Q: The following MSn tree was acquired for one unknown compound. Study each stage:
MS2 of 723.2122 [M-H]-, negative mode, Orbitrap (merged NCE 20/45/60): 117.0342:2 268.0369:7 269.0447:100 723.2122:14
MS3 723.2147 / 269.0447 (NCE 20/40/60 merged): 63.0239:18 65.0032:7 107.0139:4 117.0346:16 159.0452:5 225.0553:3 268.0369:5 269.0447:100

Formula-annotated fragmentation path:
C33H39O18-, minus C18H30O13 gives C15H9O5-
- Molecular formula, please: C33H40O18
- What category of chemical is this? Flavonoids / Flavonoid glycosides
- Predicted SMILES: CC1OC(OCC2OC(Oc3cc(O)c4c(=O)cc(-c5ccc(O)cc5)oc4c3)C(OC3OC(C)C(O)C(O)C3O)C(O)C2O)C(O)C(O)C1O
- Name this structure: Ligustroflavone
- Genus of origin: Ligustrum
